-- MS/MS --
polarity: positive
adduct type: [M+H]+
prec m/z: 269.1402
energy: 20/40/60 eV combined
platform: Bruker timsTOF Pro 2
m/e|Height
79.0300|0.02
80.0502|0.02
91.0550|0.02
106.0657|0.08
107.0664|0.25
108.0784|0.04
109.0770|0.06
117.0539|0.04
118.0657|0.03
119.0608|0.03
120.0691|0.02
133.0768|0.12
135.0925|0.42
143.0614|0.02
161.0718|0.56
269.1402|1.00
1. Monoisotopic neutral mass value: 268.1324
2. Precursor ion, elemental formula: C15H17N4O+
3. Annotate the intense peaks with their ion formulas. 161.0718 C9H9N2O+; 135.0925 C8H11N2+; 133.0768 C8H9N2+; 109.0770 C6H9N2+; 106.0657 C7H8N+
4. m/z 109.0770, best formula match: C6H9N2+
5. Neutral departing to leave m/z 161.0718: C6H8N2
6. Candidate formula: C15H16N4O
7. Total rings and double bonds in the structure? 10
8. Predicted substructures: amide, pyridine
9. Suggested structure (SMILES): Cc1cnc2c(c1)N(C(=O)C(C)c1cnccn1)CC2
